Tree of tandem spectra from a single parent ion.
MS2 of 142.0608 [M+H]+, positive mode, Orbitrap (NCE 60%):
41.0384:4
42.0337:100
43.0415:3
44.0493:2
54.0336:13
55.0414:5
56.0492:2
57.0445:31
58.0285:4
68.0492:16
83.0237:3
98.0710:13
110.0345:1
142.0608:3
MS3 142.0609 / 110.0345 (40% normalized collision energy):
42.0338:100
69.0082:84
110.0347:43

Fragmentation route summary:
C5H8N3O2+, minus CH4O gives C4H4N3O+
FORMULA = C5H7N3O2
SMILES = Cc1nnn(C)c1C(=O)O
